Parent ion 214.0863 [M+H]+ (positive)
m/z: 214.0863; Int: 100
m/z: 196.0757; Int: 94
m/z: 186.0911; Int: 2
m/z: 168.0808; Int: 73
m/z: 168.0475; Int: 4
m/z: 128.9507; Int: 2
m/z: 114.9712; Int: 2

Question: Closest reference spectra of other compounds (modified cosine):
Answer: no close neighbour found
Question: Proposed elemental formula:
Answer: C13H11NO2
Question: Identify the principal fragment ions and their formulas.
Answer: 196.0757 C13H10NO+, 168.0808 C12H10N+
Question: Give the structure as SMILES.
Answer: C1CC1(C(=O)O)c1nccc2ccccc12
Question: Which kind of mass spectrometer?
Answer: Orbitrap ID-X
Question: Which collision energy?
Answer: NCE 20
